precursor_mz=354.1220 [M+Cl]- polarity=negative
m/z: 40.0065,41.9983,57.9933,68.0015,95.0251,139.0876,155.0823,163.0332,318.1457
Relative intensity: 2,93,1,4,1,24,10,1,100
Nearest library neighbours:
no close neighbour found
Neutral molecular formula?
C16H21N3O4
Identify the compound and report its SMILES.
CCC(CC)C(=O)Nc1nonc1-c1ccc(OC)c(OC)c1
Instrument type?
Orbitrap ID-X, MSn scans merged into one pseudo-MS2
Collision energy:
stepped or merged NCE 15/20/40/60
